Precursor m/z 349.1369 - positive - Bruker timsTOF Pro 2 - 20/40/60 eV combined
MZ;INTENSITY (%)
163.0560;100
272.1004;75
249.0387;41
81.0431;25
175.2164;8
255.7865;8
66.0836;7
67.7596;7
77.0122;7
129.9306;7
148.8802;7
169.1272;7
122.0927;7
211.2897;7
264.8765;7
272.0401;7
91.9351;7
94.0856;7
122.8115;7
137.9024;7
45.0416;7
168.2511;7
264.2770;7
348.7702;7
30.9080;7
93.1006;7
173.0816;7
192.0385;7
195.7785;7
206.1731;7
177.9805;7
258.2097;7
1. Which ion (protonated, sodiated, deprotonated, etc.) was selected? [M+H]+
2. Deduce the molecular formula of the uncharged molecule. C13H24N4O3S2
3. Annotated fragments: 81.0431 C4H5N2+
4. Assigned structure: C1CC1N(C)C(=O)C1CSCN1S(=O)(=O)N1CCN(C)CC1
5. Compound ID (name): N-cyclopropyl-N-methyl-3-[(4-methylpiperazin-1-yl)sulfonyl]-1,3-thiazolidine-4-carboxamide
